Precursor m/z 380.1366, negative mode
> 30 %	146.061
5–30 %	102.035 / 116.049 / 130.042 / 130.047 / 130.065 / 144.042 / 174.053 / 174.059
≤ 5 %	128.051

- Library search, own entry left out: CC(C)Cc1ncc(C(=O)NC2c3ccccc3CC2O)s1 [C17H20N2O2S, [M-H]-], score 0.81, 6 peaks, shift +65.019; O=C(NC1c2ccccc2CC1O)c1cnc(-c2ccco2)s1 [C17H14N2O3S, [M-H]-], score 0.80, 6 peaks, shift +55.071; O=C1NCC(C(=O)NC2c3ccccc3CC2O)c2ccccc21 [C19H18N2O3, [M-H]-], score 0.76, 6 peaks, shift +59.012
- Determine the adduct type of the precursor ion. [M+HCOO]-
- Possible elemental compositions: C18H17N5O2 (+0.5 ppm), C11H23F2NO8 (-2.3 ppm), C9H24Cl2FN7O (-5.8 ppm), C15H27ClNO3P (-9.9 ppm); 48 CHNOPSFCl formulas within 10 ppm
- Elemental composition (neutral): C18H17N5O2
- What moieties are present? alcohol; urea; benzene ring; pyridine; pyrazole
- SMILES: O=C(Nc1cnn(-c2ccccn2)c1)NC1c2ccccc2CC1O
- Which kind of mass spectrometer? Bruker timsTOF Pro 2
- Collision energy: 60 eV
- CCS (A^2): 195.5
